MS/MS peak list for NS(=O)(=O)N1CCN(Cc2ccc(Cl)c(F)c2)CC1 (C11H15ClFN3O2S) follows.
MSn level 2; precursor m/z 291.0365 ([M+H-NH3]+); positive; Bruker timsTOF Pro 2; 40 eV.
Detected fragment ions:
107.027 9 / 107.029 4 (C7H4F+)
123.000 4 / 143.006 100 (C7H5ClF+)
144.026 3 / 146.005 12
Collision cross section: 156.6
